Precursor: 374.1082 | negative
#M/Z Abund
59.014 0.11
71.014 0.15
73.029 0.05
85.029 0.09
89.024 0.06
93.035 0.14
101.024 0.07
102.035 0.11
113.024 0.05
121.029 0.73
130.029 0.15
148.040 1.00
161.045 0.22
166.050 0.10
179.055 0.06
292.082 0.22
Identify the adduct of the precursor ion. [M+HCOO]-. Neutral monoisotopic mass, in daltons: 329.1111. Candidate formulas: C12H25Cl2N3OS (+1.4 ppm), C14H19NO8 (-3.2 ppm), C10H21ClFN5O2S (+3.5 ppm), C17H22Cl2FN (-4.1 ppm), C12H18F3NO6 (+4.2 ppm); 28 CHNOPSFCl formulas within 5 ppm. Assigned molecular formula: C14H19NO8. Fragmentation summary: 292.082 C14H14NO6-; 161.045 C6H9O5-; 148.040 C8H6NO2-; 130.029 C8H4NO-; 121.029 C7H5O2-; 93.035 C6H5O-; 71.014 C3H3O2-; 59.014 C2H3O2-. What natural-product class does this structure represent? Amino acids and Peptides / Amino acid glycosides. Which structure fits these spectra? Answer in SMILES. N#CC=C1C=CC(O)C(O)C1OC1OC(CO)C(O)C(O)C1O. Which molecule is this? Lithospermoside. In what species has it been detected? Semiaquilegia adoxoides, Purshia mexicana, among others. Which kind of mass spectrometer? Orbitrap ID-X, MSn scans merged into one pseudo-MS2. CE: NCE 15/20/40/60 merged.
